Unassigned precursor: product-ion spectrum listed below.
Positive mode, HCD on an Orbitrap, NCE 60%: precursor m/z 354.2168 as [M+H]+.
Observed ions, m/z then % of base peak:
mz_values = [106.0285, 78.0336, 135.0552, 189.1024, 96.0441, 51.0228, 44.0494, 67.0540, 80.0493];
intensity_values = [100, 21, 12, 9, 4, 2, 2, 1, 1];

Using [M+H]+, the arithmetic 354.2168 - 1.0073 gives 353.2095 Da for M.
Taking C21H27N3O2 from the 15 candidates at 5 ppm (-2.3 ppm error, RDBE 10).
Interpreting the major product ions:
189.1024 C11H13N2O+, loss of C10H15NO
135.0552 C7H7N2O+, loss of C14H21NO
106.0285 C6H4NO+, loss of C15H24N2O
96.0441 C5H6NO+, loss of C16H22N2O
78.0336 C5H4N+, loss of C16H24N2O2
Pieces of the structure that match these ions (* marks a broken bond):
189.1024 *C1CCN(C(=O)c2ccncc2)CC1
106.0285 *C(=O)c1ccncc1
78.0336 *c1ccncc1
In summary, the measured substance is Cc1ccc(C)c(OCCNC2CCN(C(=O)c3ccncc3)CC2)c1, of composition C21H27N3O2.
